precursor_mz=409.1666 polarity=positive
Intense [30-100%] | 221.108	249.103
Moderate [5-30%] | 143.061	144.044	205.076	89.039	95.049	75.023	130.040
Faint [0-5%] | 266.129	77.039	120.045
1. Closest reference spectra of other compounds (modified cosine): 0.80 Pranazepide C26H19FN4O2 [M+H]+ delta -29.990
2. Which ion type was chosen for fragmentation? [M+H]+
3. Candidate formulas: C10H30ClN8O3PS (+1.4 ppm), C13H27ClF2N4O6 (+1.5 ppm), C25H20N4O2 (+1.7 ppm), C15H18F2N10O2 (+2.7 ppm), C20H20F4N4O (+4.9 ppm); 76 CHNOPSFCl formulas within 5 ppm
4. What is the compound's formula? C25H20N4O2
5. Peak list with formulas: 266.129 C16H16N3O+, 249.103 C16H13N2O+, 221.108 C15H13N2+, 205.076 C14H9N2+, 144.044 C9H6NO+, 143.061 C9H7N2+, 89.039 C7H5+, 75.023 C6H3+
6. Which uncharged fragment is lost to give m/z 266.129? C9H5NO
7. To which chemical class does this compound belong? Organic acids and derivatives > Carboxylic acids and derivatives > Amino acids, peptides, and analogues
8. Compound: Devazepide
9. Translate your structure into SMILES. CN1C(=O)C(NC(=O)c2cc3ccccc3[nH]2)N=C(c2ccccc2)c2ccccc21
10. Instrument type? Orbitrap ID-X, MSn scans merged into one pseudo-MS2
11. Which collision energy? stepped or merged NCE 20/30/40/60
